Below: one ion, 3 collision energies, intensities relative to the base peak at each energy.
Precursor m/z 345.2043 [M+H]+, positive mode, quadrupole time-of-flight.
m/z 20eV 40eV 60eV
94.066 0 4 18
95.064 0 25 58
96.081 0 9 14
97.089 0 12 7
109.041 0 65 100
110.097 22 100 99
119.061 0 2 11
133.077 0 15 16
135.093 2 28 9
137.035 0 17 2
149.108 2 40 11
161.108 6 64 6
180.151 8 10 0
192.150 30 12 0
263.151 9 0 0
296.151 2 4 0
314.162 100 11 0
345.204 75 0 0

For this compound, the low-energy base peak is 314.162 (C16H20N5O2+) and the high-energy base peak is 109.041 (C5H5N2O+).
Question: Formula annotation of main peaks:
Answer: 314.162 C16H20N5O2+; 192.150 C11H18N3+; 180.151 C10H18N3+; 161.108 C10H13N2+; 149.108 C9H13N2+; 137.035 C6H5N2O2+; 135.093 C8H11N2+; 133.077 C8H9N2+
Question: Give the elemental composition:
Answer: C17H24N6O2
Question: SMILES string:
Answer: COc1cncc(C(=O)NCC2CCCN(C)C2c2ccnn2C)n1
